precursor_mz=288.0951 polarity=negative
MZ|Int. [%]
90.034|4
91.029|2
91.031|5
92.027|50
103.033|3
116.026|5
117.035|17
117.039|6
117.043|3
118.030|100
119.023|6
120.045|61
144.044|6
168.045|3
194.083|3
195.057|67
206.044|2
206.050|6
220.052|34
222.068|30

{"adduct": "[M-H]-", "formula": "C15H13F2N3O", "name": "2-({[3-(2,2-difluoroethoxy)phenyl]methyl}amino)pyridine-4-carbonitrile", "smiles": "N#Cc1ccnc(NCc2cccc(OCC(F)F)c2)c1", "instrument": "Bruker timsTOF Pro 2", "collision_energy": "60 eV", "ccs": "167.6"}
